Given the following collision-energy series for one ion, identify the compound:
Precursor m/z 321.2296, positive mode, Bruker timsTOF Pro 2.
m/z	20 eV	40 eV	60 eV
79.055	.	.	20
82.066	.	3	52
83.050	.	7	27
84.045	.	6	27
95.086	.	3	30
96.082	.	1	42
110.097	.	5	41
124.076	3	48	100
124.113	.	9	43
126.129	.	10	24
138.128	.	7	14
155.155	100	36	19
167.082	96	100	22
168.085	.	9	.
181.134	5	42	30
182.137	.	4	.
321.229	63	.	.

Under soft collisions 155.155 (C9H19N2+) leads; under hard collisions 124.076 (C7H10NO+) leads.
1. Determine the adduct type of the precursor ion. [M+H]+
2. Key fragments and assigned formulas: 181.134 C10H17N2O+, 167.082 C8H11N2O2+, 155.155 C9H19N2+, 138.128 C9H16N+, 126.129 C8H16N+, 124.113 C8H14N+, 124.076 C7H10NO+, 110.097 C7H12N+
3. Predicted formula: C17H28N4O2
4. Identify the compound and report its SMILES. Cc1nc(CCNC(=O)N2CCC3(CCCN(C)C3)C2)c(C)o1
